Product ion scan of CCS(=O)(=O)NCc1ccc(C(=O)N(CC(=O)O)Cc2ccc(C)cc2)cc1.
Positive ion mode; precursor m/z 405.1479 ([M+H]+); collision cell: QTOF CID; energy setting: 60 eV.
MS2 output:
<pre>
Mz 77.0387 Int 158
Mz 79.0544 Int 161
Mz 91.0543 Int 24
Mz 103.0545 Int 113
Mz 104.0498 Int 88
Mz 105.0702 Int 1000
Mz 132.0451 Int 134
</pre>
CCS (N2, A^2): 200.8
